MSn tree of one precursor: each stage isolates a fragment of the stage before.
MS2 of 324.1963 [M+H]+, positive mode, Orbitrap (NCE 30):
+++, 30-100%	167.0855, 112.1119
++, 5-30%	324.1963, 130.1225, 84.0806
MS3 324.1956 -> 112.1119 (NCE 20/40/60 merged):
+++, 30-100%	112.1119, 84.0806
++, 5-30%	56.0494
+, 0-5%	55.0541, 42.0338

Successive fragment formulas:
C21H26NO2+ -(C14H12O2)-> C7H14N+
{"formula": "C21H25NO2", "smiles": "c1ccccc1C(C(=O)OC1CCCN(CC)C1)c1ccccc1", "name": "piperidolate"}
